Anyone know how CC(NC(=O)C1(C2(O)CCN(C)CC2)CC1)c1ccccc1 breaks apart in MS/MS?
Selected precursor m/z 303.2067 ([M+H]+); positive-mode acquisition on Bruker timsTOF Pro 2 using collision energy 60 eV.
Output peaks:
{"masses": [105.070,77.039,79.055,103.054,91.055,93.070,95.086,67.055,96.081,94.066,110.097,82.066,110.060], "heights": [100,31,23,21,12,9,9,6,4,3,3,2,2], "ann": ["C8H9+","C6H5+","C6H7+","C8H7+","C7H7+","C7H9+","C7H11+","C5H7+","C6H10N+","C6H8N+","C7H12N+","C5H8N+","C6H8NO+"]}
